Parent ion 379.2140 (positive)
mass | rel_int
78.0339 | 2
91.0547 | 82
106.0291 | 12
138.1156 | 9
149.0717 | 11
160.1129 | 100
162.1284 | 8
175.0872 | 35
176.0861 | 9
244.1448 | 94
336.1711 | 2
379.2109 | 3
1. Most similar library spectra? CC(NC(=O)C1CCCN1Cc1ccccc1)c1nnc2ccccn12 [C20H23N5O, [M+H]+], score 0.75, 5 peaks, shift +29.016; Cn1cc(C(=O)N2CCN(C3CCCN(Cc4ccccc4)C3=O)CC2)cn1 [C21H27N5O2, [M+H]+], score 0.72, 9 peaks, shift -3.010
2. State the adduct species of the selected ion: [M+H]+
3. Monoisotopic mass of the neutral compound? 378.2056
4. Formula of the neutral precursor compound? C22H26N4O2
5. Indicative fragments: 91.0547 = benzyl/tropylium
6. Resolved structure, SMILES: O=C(c1ccncc1)N1CCN(C2CCCN(Cc3ccccc3)C2=O)CC1
7. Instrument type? Bruker timsTOF Pro 2
8. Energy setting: 40 eV
9. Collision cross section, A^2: 199.9
